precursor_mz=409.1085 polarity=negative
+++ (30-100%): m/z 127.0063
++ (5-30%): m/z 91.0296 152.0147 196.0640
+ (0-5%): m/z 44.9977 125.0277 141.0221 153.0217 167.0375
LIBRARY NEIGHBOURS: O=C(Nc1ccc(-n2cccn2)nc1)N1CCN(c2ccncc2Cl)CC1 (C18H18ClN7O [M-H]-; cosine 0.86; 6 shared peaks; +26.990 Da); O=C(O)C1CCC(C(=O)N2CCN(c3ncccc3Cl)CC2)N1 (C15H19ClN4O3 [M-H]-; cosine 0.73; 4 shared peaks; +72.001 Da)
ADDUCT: [M+HCOO]-
CANDIDATE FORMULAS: C17H18ClFN4O2 (+0.2 ppm), C13H27F2O3PS2 (-1.2 ppm), C12H23F2O8P (+1.2 ppm), C15H17FN6O2S (-4.1 ppm); 62 CHNOPSFCl formulas within 5 ppm
FORMULA: C17H18ClFN4O2
RDBE: 10
GROUPS: methoxy; urea; benzene ring; pyridine; piperazine; aryl fluoride; aryl chloride
SMILES: C(=O)(Nc1ccc(OC)c(F)c1)N1CCN(c2ccncc2Cl)CC1
INSTRUMENT: Orbitrap ID-X
COLLISION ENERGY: NCE 60
